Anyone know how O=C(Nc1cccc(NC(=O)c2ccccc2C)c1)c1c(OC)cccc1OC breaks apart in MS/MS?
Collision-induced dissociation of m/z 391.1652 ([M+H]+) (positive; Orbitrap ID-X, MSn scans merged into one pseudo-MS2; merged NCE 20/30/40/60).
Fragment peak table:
391.1648,16.1 [C23H23N2O4+]
253.0971,6.3 [C15H13N2O2+]
165.0546,81.5 [C9H9O3+]
150.0310,20.5 [C8H6O3+]
149.0233,5.4 [C8H5O3+]
122.0361,53.3 [C7H6O2+]
119.0490,19.7 [C8H7O+]
107.0126,100.0
92.0255,5.1 [C6H4O+]
91.0541,17.4 [C7H7+]
79.0177,15.1
77.0385,5.2 [C6H5+]
65.0385,11.1
55.0178,34.8
53.0021,5.6
51.0229,30.8
